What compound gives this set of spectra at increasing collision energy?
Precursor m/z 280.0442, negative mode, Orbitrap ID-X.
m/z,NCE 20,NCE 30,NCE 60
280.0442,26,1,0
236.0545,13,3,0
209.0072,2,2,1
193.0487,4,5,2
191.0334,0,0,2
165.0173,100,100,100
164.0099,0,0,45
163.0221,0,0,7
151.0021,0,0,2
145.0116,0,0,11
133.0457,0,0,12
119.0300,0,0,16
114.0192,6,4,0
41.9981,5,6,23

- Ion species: [M-H]-
- Molecular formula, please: C13H12FNO3S
- Proposed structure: Cc1c(C(=O)NC(C)C(=O)O)sc2ccc(F)cc12
